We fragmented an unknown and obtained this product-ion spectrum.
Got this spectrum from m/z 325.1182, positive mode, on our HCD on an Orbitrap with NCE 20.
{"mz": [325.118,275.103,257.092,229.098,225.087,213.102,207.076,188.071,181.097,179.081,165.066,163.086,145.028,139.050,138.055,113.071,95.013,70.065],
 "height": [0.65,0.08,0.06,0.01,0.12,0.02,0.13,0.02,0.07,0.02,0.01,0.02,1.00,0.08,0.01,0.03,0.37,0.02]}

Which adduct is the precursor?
[M+H]+
Annotated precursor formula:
C18H17N2O4+
Peak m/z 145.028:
C9H5O2+
Composition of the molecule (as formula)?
C18H16N2O4
Hydrogen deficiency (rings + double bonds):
12
Substructures:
amide; benzene ring; piperazine; furan
Deduced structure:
c1c(C(=O)N2CCN(C(=O)c3ccco3)CC2)oc2ccccc12
